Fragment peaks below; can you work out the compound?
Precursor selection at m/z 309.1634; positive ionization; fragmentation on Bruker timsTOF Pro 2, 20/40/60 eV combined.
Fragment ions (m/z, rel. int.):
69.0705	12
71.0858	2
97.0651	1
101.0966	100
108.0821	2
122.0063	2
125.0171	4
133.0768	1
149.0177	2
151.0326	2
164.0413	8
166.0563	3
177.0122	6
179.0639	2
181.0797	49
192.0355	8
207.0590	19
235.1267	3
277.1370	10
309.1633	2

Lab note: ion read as [M+H]+, so M = 309.1634 - 1.0073 = 308.1561 Da.
27 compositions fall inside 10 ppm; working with C16H24N2O2S (+0.9 ppm; RDBE 6).
Here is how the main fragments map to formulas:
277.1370 C15H21N2OS+, loss of methanol (CH4O)
207.0590 C10H11N2OS+, loss of C6H14O
192.0355 C9H8N2OS+, loss of C7H17O
181.0797 C9H13N2S+, loss of C7H12O2
177.0122 C8H5N2OS+, loss of C8H20O
164.0413 C8H8N2S+, loss of C8H17O2
125.0171 C5H5N2S+, loss of C11H20O2
101.0966 C6H13O+, loss of C10H12N2OS
69.0705 C5H9+, loss of C11H16N2O2S
Possible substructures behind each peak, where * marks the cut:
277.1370 *C(C(=O)Nc1cc(C(C)(C)C)sc1C#N)C(C)CC
207.0590 *C(=O)Nc1cc(C(C)(C)C)sc1C#N
181.0797 *Nc1cc(C(C)(C)C)sc1C#N
125.0171 *Nc1cc(*)sc1C#N
Name: N-(5-tert-butyl-2-cyanothiophen-3-yl)-2-methoxy-3-methylpentanamide; Formula: C16H24N2O2S; SMILES: CCC(C)C(OC)C(=O)Nc1cc(C(C)(C)C)sc1C#N
